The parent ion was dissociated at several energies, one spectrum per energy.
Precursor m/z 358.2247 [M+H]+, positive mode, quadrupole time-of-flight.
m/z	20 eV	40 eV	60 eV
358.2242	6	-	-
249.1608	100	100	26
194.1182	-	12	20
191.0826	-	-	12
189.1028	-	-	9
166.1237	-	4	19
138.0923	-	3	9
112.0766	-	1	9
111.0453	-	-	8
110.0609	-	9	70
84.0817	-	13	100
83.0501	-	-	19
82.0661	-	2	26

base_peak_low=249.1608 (C14H21N2O2+); base_peak_high=84.0817 (C5H10N+)
1. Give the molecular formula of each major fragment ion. 249.1608 C14H21N2O2+, 194.1182 C11H16NO2+, 191.0826 C10H11N2O2+, 110.0609 C6H8NO+, 84.0817 C5H10N+, 83.0501 C5H7O+, 82.0661 C5H8N+
2. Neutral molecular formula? C19H27N5O2
3. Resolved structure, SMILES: CCc1noc(CC)c1CC(=O)N1CCCC1Cn1cc(C2CC2)nn1
